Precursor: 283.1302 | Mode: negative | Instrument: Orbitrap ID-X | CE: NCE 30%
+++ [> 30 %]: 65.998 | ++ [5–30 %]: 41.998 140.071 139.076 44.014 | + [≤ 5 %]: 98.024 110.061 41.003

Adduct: [M-H]-
Candidate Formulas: C12H26FO2PS (-0.1 ppm), C13H20N2O5 (+0.9 ppm), C16H25ClS (+3.3 ppm), C16H19F3O (-4.7 ppm), C11H25O6P (-4.9 ppm); 13 CHNOPSFCl formulas within 5 ppm
Formula: C13H20N2O5
Smiles: COc1cc(C(=O)NC(CCO)C2CCOCC2)on1
